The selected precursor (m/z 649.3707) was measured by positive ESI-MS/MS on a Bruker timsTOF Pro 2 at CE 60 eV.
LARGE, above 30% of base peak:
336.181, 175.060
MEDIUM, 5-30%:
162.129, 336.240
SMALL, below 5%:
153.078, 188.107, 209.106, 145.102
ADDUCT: [2M+Na]+
FORMULA: C17H23N5O
SMILES: CCc1ccc2c(c1)CCN(C(=O)NCc1cn(CC)nn1)C2
